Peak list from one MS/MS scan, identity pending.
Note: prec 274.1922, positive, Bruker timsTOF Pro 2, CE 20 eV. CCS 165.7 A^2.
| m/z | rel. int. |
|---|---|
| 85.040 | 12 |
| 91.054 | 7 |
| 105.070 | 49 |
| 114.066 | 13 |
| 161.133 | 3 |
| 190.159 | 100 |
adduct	[M+H]+
precursor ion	C16H24N3O+
formula	C16H23N3O
rdbe	7
groups	secondary amine; benzene ring
smiles	Cc1nnc(CNC(Cc2ccccc2)C(C)(C)C)o1
